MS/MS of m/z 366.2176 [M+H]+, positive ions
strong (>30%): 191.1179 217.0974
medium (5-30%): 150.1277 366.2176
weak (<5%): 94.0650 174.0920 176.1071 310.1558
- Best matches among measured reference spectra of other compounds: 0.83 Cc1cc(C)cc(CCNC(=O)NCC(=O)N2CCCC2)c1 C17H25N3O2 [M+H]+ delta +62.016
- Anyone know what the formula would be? C22H27N3O2
- What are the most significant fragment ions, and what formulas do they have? 217.0974 C12H13N2O2+; 191.1179 C11H15N2O+; 150.1277 C10H16N+; 94.0650 C6H8N+
- Which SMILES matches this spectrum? CC(C)(C)c1ccc(NC(=O)NCC2CC(=O)N(c3ccccc3)C2)cc1
- MS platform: Orbitrap ID-X
- Which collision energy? NCE 20%
